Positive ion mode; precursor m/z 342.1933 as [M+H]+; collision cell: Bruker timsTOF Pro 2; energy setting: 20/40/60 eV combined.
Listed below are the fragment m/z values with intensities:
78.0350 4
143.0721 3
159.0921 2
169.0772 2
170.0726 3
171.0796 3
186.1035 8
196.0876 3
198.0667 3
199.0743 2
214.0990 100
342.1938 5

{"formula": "C18H23N5O2", "smiles": "CC(C)c1c(C(=O)N2CCC(CC(N)=O)C2)cnn1-c1ccccn1"}
